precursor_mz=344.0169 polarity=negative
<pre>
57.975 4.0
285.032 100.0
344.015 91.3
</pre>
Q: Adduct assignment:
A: [M-H]-
Q: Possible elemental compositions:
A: C15H11N3O3S2 (0.0 ppm), C13H5F2N7OS (-0.8 ppm), C17H10Cl2FN3 (+1.7 ppm), C17H6F3NO4 (-2.1 ppm), C12H4FN7O5 (-4.7 ppm); 61 CHNOPSFCl formulas within 5 ppm
Q: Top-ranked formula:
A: C15H11N3O3S2
Q: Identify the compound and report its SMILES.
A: c1(S(=O)(=O)c2ccccc2)ccc(C(=O)Nc2nncs2)cc1
Q: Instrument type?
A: Orbitrap ID-X
Q: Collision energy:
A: NCE 20
